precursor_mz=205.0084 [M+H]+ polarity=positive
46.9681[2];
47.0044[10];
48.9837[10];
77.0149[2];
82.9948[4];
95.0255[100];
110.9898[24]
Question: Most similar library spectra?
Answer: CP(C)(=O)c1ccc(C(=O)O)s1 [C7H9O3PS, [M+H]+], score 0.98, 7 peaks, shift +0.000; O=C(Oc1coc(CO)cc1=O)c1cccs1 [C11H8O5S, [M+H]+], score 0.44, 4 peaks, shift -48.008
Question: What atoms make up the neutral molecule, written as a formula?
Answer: C7H9O3PS
Question: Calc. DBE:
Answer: 4
Question: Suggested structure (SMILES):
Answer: CP(C)(=O)c1csc(C(=O)O)c1
Question: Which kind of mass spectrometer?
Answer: Orbitrap ID-X
Question: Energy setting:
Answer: 60% (normalized)
